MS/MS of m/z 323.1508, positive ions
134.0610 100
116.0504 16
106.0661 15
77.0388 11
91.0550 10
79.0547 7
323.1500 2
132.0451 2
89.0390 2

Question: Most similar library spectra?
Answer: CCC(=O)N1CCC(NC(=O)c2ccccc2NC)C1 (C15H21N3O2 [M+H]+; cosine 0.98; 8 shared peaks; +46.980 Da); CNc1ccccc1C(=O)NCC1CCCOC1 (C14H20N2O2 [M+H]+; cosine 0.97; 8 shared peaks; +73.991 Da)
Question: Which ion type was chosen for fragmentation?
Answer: [M+H]+
Question: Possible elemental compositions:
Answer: C18H18N4O2 (+1.7 ppm), C10H23ClN8S (-6.1 ppm), C12H22F4O5 (+9.9 ppm); 39 CHNOPSFCl formulas within 10 ppm
Question: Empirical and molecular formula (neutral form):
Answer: C18H18N4O2
Question: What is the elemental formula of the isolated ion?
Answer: C18H19N4O2+
Question: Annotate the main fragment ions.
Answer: 134.0610 C8H8NO+, 116.0504 C8H6N+, 106.0661 C7H8N+, 91.0550 C7H7+, 79.0547 C6H7+, 77.0388 C6H5+
Question: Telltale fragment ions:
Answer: 77.0388 = phenyl
Question: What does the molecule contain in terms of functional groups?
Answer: amide; aniline nitrogen; nitrile; benzene ring; pyridine; pyrrolidine
Question: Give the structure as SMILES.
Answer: CNc1ccccc1C(=O)N1CCC(Oc2ccc(C#N)cn2)C1
Question: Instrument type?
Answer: Bruker timsTOF Pro 2
Question: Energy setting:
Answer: 20/40/60 eV combined
Question: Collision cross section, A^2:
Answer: 180.5
